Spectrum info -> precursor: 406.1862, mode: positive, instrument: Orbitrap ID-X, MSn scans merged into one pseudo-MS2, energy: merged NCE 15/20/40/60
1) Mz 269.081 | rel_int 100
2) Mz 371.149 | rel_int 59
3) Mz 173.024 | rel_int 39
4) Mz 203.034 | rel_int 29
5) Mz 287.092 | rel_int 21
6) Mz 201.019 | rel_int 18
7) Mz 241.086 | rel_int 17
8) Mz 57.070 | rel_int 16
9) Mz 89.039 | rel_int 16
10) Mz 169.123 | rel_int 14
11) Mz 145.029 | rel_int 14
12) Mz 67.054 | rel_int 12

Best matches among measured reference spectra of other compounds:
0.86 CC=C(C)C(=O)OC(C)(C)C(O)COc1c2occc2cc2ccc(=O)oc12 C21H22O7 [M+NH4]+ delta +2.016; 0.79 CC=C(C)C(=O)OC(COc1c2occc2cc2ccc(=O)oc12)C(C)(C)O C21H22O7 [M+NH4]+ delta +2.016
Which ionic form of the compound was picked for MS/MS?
[M+NH4]+
Formulas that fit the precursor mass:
C8H22F5N8O2P (+0.1 ppm), C9H22ClF5N8O (-0.4 ppm), C21H24O7 (+0.4 ppm), C12H21ClF4N8 (+2.6 ppm), C16H33ClO4S2 (+3.9 ppm); 60 CHNOPSFCl formulas within 5 ppm
Formula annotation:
C21H24O7
Structural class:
Furanocoumarins
Proposed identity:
Heraclenol 2'-O-isovalerate
Assigned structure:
CC(C)CC(=O)OC(COc1c2occc2cc2ccc(=O)oc12)C(C)(C)O
